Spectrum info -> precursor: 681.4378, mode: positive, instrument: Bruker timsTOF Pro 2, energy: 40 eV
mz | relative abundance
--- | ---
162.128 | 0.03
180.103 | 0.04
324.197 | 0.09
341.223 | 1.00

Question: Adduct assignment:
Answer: [2M+H]+
Question: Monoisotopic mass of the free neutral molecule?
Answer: 340.2151
Question: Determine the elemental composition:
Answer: C21H28N2O2
Question: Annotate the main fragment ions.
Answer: 341.223 C21H29N2O2+; 324.197 C21H26NO2+; 180.103 C10H14NO2+
Question: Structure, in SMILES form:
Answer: O=C1CC(C(=O)NCC2CCc3ccccc3C2)C2CCCCC2N1
Question: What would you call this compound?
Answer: 2-oxo-N-[(1,2,3,4-tetrahydronaphthalen-2-yl)methyl]-decahydroquinoline-4-carboxamide
